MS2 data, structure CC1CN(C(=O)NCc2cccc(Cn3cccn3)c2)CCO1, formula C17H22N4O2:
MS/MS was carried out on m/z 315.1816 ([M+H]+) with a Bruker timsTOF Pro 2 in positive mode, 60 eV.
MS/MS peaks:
MEDIUM (5-30%) at m/z 72.082 [C4H10N+], 84.081 [C5H10N+].
TALL (>30%) at m/z 105.070 [C8H9+], 70.030 [C3H4NO+], 146.061 [C9H8NO+], 100.076 [C5H10NO+], 103.055 [C8H7+], 77.039 [C6H5+], 91.055 [C7H7+], 79.055 [C6H7+], 102.092 [C5H12NO+], 82.066 [C5H8N+].
CCS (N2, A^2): 173.5
